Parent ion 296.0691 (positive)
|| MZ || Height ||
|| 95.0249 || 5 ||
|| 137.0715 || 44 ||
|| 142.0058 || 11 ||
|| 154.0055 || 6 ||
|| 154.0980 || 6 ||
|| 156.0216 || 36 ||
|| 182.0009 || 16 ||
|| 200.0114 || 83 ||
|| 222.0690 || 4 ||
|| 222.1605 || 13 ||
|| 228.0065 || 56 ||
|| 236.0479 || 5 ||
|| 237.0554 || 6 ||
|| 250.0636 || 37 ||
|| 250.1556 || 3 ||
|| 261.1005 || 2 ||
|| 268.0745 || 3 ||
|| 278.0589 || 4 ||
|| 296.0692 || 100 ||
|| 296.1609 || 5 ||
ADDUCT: [M+H]+
FORMULA: C14H14ClNO4
PRECURSOR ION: C14H15ClNO4+
RDBE: 8
NAME: 2-[2-chloro-4-(cyclopent-3-ene-1-amido)phenoxy]acetic acid
SMILES: O=C(O)COc1ccc(NC(=O)C2CC=CC2)cc1Cl
INSTRUMENT: Bruker timsTOF Pro 2
COLLISION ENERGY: 20 eV
CCS: 172.2
